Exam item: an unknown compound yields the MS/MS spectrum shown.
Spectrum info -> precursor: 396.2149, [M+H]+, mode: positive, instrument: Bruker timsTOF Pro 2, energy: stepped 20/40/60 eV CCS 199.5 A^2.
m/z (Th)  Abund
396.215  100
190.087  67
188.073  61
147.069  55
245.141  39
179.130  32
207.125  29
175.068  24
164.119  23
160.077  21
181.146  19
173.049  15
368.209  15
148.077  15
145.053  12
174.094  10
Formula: C20H25N7O2
Smiles: CCc1nc(C2CCN(C(=O)c3nnn(-c4ccc(OC)cc4)c3C)CC2)n[nH]1
